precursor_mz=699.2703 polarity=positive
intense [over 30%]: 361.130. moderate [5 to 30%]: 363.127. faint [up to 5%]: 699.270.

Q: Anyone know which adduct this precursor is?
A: [2M+Na]+
Q: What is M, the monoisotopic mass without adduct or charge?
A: 338.1397
Q: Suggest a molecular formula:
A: C17H23ClN2O3
Q: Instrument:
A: Bruker timsTOF Pro 2
Q: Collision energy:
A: stepped 20/40/60 eV
Q: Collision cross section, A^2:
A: 271.5
